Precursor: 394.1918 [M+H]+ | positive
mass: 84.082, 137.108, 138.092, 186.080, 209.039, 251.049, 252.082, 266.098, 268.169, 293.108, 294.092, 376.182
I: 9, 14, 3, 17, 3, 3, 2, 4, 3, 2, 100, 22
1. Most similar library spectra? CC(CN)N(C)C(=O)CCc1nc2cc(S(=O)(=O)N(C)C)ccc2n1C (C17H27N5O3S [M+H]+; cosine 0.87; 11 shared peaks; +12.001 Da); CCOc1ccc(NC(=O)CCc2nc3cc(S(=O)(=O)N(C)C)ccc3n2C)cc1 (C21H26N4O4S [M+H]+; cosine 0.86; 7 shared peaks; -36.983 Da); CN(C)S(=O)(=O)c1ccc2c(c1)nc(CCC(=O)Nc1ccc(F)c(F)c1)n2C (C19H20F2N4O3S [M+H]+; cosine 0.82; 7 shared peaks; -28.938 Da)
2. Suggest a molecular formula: C18H27N5O3S
3. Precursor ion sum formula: C18H28N5O3S+
4. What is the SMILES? CN(C)S(=O)(=O)c1ccc2c(c1)nc(CCC(=O)NCC1CCCN1)n2C
5. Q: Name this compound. 3-[5-(dimethylsulfamoyl)-1-methyl-1H-1,3-benzodiazol-2-yl]-N-[(pyrrolidin-2-yl)methyl]propanamide
6. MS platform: Bruker timsTOF Pro 2
7. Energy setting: 40 eV
8. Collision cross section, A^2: 190.7
